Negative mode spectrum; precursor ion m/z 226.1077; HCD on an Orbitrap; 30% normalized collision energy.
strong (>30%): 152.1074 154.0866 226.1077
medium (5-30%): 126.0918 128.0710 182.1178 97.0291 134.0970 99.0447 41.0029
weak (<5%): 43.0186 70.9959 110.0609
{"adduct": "[M-H]-", "candidate_formulas": "C6H18ClN5O2 (+0.3 ppm), C9H19F2NOS (-2.5 ppm), C12H18FNS (+2.5 ppm), C11H17NO4 (-3.4 ppm)", "formula": "C11H17NO4", "precursor_ion": "C11H16NO4-", "fragments": "182.1178 C10H16NO2-, 154.0866 C8H12NO2-, 152.1074 C9H14NO-, 128.0710 C6H10NO2-, 126.0918 C7H12NO-", "neutral_losses": "CO2 (carbon dioxide) to 182.1178", "rdbe": "4", "smiles": "O=C(O)C1CCCCN1C(=O)C1CCCO1"}
